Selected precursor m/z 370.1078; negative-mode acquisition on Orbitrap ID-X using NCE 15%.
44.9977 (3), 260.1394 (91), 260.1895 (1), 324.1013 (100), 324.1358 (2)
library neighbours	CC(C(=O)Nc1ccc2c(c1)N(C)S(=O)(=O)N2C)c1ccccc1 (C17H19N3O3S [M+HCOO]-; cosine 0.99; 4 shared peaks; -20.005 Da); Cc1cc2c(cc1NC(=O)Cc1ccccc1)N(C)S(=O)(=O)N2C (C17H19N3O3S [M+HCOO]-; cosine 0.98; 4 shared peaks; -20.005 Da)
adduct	[M+HCOO]-
candidate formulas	C14H19N3O4S (-0.1 ppm), C13H21ClFNO5 (+1.1 ppm), C14H16F5NO2 (-1.6 ppm), C12H21FNO6P (+1.7 ppm), C9H20ClN7O2S (+2.5 ppm); 26 CHNOPSFCl formulas within 5 ppm
formula	C14H19N3O4S
fragments	324.1013 C14H18N3O4S-, 260.1394 C14H18N3O2-
rdbe	7
smiles	CN1c2ccc(NC(=O)C3CCOCC3)cc2N(C)S1(=O)=O
